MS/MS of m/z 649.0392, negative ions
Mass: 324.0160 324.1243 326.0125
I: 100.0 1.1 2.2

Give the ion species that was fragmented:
[2M-H]-
Based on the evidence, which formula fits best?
C11H10F3NO5S
Identify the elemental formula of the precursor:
C22H19F6N2O10S2-
MS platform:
Bruker timsTOF Pro 2
Collision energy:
20 eV
CCS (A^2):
223.2
